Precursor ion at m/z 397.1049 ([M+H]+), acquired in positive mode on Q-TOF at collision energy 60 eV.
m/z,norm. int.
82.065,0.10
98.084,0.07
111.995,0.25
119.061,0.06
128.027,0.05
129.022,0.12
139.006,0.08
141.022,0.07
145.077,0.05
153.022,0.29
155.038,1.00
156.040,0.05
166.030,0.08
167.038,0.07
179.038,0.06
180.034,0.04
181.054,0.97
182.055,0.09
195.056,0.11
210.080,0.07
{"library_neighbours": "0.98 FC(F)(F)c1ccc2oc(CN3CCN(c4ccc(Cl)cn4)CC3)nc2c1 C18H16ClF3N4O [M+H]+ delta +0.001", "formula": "C18H16ClF3N4O", "groups": "tertiary amine; benzene ring; pyridine; piperazine; trifluoromethyl; aryl chloride", "smiles": "FC(F)(F)c1ccc2oc(CN3CCN(c4ncccc4Cl)CC3)nc2c1", "name": "2-{[4-(3-chloropyridin-2-yl)piperazin-1-yl]methyl}-5-(trifluoromethyl)-1,3-benzoxazole"}
